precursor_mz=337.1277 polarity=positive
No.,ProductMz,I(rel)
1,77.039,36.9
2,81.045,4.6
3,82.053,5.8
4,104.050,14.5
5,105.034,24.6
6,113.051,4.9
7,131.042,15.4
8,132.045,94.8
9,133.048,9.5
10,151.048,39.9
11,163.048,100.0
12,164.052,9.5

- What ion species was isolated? [M+H]+
- Formula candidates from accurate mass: C16H15F3N4O (+1.9 ppm), C9H22ClFN4O6 (-2.3 ppm), C12H23F3O5S (-4.2 ppm), C11H22F2O9 (-8.2 ppm); 68 CHNOPSFCl formulas within 10 ppm
- What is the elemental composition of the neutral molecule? C16H15F3N4O
- Which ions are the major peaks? 163.048 C6H6F3N2+; 151.048 C5H6F3N2+; 132.045 C8H6NO+; 131.042 C5H5F2N2+; 105.034 C7H5O+; 104.050 C7H6N+; 82.053 C4H6N2+; 77.039 C6H5+
- Substructures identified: amide, aniline nitrogen, benzene ring, imidazole, trifluoromethyl, alkyne
- SMILES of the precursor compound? C#CCNC(=O)c1ccccc1NCc1nccn1CC(F)(F)F
- Exam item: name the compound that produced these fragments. N-(prop-2-yn-1-yl)-2-({[1-(2,2,2-trifluoroethyl)-1H-imidazol-2-yl]methyl}amino)benzamide
- Which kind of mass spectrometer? Bruker timsTOF Pro 2
- CE: 60 eV
- Collision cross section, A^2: 173.3
